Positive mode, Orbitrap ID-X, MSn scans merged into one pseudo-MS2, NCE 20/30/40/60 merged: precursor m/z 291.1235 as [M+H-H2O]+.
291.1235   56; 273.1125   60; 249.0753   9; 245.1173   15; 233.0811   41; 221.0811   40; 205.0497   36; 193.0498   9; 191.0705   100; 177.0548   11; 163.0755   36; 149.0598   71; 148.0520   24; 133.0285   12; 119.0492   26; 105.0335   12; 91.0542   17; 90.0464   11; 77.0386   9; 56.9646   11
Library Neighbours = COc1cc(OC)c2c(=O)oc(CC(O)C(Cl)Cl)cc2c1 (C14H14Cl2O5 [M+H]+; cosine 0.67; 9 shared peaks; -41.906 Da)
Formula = C16H20O6
Precursor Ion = C16H19O5+
Fragments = 273.1125 C16H17O4+; 233.0811 C13H13O4+; 221.0811 C12H13O4+; 191.0705 C11H11O3+; 149.0598 C9H9O2+
Smiles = C(c1cc2cc(OC)cc(OC)c2c(=O)o1)C(O)CC(C)O
